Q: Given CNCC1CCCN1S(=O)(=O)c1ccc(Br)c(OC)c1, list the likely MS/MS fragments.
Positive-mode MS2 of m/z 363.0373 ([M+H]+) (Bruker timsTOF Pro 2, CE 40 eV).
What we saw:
78.047:57 98.097:50 154.950:178 156.966:46 169.937:95 184.960:999 202.970:65 212.966:153 248.922:398 277.949:38 331.995:71
Collision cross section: 177.2
